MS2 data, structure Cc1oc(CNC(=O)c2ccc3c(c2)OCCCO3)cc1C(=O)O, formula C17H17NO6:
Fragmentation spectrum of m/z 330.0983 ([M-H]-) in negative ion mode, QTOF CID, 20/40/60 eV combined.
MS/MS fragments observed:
m/z	Relative intensity	ion
286.1087	1000	C16H16NO4-
213.0427	774
330.0973	757	C17H16NO6-
227.0583	289
257.0686	238	C14H11NO4-
271.0851	160	C15H13NO4-
226.0504	140	C13H8NO3-
192.0663	122	C10H10NO3-
240.0651	98	C14H10NO3-
93.0331	61	C6H5O-
214.0527	47
284.0940	47	C16H14NO4-
137.0234	41	C7H5O3-
258.1119	35	C15H16NO3-
268.0975	34	C16H14NO3-
122.0246	34	C6H4NO2-
119.0512	33	C8H7O-
105.0329	29	C7H5O-
259.0989	29
136.0396	29	C7H6NO2-
Collision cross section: 192.3
